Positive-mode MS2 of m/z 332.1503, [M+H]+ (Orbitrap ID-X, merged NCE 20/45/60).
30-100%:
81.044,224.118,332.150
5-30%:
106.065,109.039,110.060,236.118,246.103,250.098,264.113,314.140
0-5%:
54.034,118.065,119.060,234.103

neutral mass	331.1433
precursor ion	C19H18N5O+
neutral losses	H2O (water) to 314.140
formula	C19H17N5O
rdbe	14
smiles	Cc1cccn2cc(-c3ccccc3NC(=O)Cn3cccn3)nc12
